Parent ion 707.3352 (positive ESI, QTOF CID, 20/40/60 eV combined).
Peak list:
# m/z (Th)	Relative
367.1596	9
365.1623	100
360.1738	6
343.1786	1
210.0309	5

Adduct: [2M+Na]+
Formula: C15H26N4O3S
Smiles: CCN(C(=O)CCNS(=O)(=O)c1cn(C)c(C)n1)C1CCCC1
